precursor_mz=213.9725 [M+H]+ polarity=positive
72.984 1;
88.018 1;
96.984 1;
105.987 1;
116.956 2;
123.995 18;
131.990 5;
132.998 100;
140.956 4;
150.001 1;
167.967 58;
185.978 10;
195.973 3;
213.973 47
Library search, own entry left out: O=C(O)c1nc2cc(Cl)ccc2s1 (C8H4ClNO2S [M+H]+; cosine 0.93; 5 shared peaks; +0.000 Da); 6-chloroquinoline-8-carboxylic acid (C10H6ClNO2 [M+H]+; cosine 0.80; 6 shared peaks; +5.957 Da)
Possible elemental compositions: C8H4ClNO2S (+0.5 ppm), C7H4NO3PS (+1.3 ppm), C5H5ClFNO3S (-4.9 ppm); 4 CHNOPSFCl formulas within 5 ppm
State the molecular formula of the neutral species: C8H4ClNO2S
Annotated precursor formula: C8H5ClNO2S+
Note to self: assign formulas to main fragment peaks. 185.978 C7H5ClNOS+, 167.967 C7H3ClNS+, 132.998 C7H3NS+, 131.990 C7H2NS+
How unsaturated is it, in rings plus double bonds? 7
Report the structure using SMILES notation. O=C(O)c1csc2cc(Cl)cnc12
What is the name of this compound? 6-chlorothieno[3,2-b]pyridine-3-carboxylic acid
Instrument: Orbitrap ID-X
CE: 60% (normalized)
